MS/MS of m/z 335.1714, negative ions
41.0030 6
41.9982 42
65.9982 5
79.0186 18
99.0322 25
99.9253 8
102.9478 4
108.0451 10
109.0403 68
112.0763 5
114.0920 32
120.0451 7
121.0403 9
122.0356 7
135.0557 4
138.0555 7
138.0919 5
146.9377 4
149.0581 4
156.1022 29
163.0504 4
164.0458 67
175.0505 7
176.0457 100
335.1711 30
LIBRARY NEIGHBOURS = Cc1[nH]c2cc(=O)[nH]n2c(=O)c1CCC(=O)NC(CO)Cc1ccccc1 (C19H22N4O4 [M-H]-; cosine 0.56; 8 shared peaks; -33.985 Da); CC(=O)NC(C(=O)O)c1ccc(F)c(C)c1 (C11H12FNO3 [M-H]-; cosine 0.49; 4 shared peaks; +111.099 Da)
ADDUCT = [M-H]-
CANDIDATE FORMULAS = C18H31Cl2F (0.0 ppm), C16H24N4O4 (-3.2 ppm), C12H20N10O2 (+4.8 ppm); 15 CHNOPSFCl formulas within 5 ppm
FORMULA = C16H24N4O4
PRECURSOR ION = C16H23N4O4-
FRAGMENTS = 176.0457 C8H6N3O2-, 164.0458 C7H6N3O2-, 156.1022 C8H14NO2-, 114.0920 C6H12NO-, 41.9982 CNO-
GROUPS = amide, alcohol, pyrazole, pyrimidine
SMILES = C(CC(=O)NC(CO)C(C)CC)c1c(C)[nH]c2cc(=O)[nH]n2c1=O
INSTRUMENT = Orbitrap ID-X, MSn scans merged into one pseudo-MS2
COLLISION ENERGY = stepped or merged NCE 20/40/45/60
